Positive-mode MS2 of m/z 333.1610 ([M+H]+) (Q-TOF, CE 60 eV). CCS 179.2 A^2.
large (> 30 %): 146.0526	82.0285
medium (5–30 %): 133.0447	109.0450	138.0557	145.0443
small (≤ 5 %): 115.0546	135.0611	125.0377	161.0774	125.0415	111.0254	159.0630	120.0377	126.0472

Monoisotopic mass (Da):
332.1536
Precursor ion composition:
C18H22FN2O3+
Major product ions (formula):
146.0526 C10H7F+; 145.0443 C10H6F+; 133.0447 C9H6F+; 109.0450 C7H6F+; 82.0285 C4H4NO+
Composition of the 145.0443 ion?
C10H6F+
Single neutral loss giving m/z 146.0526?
C8H15N2O3
Structurally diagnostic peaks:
109.0450 = fluorobenzyl
From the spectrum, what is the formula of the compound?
C18H21FN2O3
RDBE:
9
Groups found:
amide; benzene ring; aryl fluoride
What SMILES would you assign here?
N(CC1CCOC1c1ccc(F)cc1)C(=O)c1c(C)noc1CC
